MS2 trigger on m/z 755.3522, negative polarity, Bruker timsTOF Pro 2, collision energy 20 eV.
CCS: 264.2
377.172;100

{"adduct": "[2M-H]-", "neutral_mass": "378.1791", "formula": "C19H26N2O6"}
